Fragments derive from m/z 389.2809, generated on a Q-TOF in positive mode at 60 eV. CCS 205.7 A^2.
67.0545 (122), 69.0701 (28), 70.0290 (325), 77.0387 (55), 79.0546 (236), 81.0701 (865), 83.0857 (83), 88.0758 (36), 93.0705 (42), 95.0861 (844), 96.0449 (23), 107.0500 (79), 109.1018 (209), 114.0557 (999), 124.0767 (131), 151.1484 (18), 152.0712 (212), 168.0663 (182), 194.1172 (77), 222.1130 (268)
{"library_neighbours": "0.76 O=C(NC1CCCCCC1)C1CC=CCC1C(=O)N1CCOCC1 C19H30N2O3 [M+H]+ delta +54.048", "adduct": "[M+H]+", "neutral_mass": "388.2726", "formula": "C23H36N2O3", "fragments": "222.1130 C12H16NO3+; 152.0712 C8H10NO2+; 114.0557 C5H8NO2+; 109.1018 C8H13+; 95.0861 C7H11+; 81.0701 C6H9+; 79.0546 C6H7+; 70.0290 C3H4NO+", "groups": "amide, morpholine", "smiles": "C1(NC(=O)C2CC=CCC2C(=O)N2CCOCC2)CCC2(CCCCC2)CC1", "name": "6-(morpholine-4-carbonyl)-N-{spiro[5.5]undecan-3-yl}cyclohex-3-ene-1-carboxamide"}
